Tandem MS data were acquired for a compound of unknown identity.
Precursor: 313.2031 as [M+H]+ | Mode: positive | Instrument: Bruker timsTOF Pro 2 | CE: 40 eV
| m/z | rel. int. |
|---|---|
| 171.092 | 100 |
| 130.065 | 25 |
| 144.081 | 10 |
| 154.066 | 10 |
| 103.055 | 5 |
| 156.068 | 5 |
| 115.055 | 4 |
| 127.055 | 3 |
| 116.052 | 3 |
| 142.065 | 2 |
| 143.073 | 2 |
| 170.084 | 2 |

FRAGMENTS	171.092 C11H11N2+, 156.068 C10H8N2+, 154.066 C11H8N+
FORMULA	C18H24N4O
GROUPS	amide; tertiary amine; benzene ring; pyrazole
SMILES	c1(CN(CC(N)=O)C2CCCC2)cn(C)nc1-c1ccccc1
